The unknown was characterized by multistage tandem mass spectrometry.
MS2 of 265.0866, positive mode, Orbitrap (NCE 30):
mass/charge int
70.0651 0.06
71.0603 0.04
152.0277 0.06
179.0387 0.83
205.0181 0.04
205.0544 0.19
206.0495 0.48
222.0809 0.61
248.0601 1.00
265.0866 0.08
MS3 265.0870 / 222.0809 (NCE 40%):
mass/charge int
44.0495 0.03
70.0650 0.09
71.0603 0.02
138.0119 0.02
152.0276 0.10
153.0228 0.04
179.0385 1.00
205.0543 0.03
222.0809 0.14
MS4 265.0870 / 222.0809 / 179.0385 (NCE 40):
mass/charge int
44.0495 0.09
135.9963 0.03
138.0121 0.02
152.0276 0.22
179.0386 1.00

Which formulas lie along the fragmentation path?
C10H13N6OS+, minus CHNO gives C9H12N5S+, minus C2H5N gives C7H7N4S+
ADDUCT	[M+H]+
FORMULA	C10H12N6OS
SMILES	NC(=O)N1CCN(c2ncnc3scnc23)CC1
